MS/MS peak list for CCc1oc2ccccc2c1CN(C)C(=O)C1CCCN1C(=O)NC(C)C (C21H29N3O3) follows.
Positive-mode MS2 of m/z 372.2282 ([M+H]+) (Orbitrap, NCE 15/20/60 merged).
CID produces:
INTERMEDIATE (5-30%): 91.054	131.049	131.085	183.113. DOMINANT (>30%): 70.065	129.102	159.080	214.155.
